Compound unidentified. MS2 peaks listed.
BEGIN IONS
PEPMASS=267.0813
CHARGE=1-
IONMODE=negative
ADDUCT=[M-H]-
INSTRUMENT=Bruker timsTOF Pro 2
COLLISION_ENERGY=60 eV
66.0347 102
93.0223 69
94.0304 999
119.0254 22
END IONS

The [M-H]- assignment implies a neutral mass of 267.0813 + 1.0073 = 268.0886 Da.
Elemental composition C12H16N2O3S (+1.5 ppm, RDBE 6), picked from 29 formulas within 10 ppm.
Main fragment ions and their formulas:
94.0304 C5H4NO-, loss of C7H11NO2S
93.0223 C5H3NO-, loss of C7H12NO2S
66.0347 C4H4N-, loss of C8H11NO3S
Candidate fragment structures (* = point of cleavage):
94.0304 *c1ncccc1O
93.0223 *c1ncccc1O
Hence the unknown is CC1CN(C(=O)c2ncccc2O)CCS(=O)C1, corresponding to C12H16N2O3S.
